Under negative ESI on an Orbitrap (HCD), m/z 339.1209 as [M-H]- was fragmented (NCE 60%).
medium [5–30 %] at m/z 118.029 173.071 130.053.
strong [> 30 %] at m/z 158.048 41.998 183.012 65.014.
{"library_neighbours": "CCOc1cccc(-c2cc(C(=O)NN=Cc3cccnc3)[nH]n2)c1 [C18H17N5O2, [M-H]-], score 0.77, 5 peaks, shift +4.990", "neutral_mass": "340.1284", "formula": "C16H16N6O3", "diagnostic_ions": "41.998 = cyanate", "groups": "amide; methoxy; benzene ring; pyrazole", "smiles": "c1c(OC)cccc1-c1cc(C(=O)Nc2cnn(CC(N)=O)c2)[nH]n1"}
